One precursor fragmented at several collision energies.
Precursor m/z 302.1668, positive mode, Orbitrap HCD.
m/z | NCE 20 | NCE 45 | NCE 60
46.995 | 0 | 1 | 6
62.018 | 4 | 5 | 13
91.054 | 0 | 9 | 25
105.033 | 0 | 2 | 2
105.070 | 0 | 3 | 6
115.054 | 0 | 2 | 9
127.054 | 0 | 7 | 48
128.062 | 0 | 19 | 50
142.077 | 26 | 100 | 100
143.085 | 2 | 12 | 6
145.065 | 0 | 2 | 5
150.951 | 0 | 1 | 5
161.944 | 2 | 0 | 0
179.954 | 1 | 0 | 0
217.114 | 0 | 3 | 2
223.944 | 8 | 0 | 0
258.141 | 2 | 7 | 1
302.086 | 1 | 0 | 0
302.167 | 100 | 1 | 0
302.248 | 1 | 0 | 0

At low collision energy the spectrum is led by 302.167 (C17H21FN3O+); at high energy, 142.077 (C6H9FN3+) takes over.
What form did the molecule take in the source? [M+H]+
Product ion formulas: 143.085 C11H11+; 142.077 C6H9FN3+; 128.062 C5H7FN3+; 127.054 C10H7+; 91.054 C7H7+
Formula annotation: C17H20FN3O
Structure, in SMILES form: CCc1ncnc(NCC2(c3ccccc3)CC(O)C2)c1F
What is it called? (1s,3s)-3-{[(6-ethyl-5-fluoropyrimidin-4-yl)amino]methyl}-3-phenylcyclobutan-1-ol
